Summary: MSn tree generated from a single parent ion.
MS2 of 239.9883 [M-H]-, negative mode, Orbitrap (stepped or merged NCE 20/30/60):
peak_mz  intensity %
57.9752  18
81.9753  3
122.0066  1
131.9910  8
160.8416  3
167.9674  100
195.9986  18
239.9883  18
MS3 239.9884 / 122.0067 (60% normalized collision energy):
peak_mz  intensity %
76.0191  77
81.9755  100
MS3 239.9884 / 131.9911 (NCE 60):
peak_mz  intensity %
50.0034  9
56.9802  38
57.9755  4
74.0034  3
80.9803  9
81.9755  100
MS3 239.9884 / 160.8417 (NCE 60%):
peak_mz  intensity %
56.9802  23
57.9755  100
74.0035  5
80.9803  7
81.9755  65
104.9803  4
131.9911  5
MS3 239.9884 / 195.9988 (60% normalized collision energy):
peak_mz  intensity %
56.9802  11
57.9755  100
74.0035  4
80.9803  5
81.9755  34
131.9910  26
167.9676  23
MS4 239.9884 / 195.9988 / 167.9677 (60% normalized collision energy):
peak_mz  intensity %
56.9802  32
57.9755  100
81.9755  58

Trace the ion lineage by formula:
C10H7ClNO2S-, minus C3H5ClO2 gives C7H2NS-
C10H7ClNO2S-, minus CO2 gives C9H7ClNS-, minus C2H4 gives C7H3ClNS-
FORMULA	C10H8ClNO2S
SMILES	C(=O)(O)CCc1nc2cc(Cl)ccc2s1
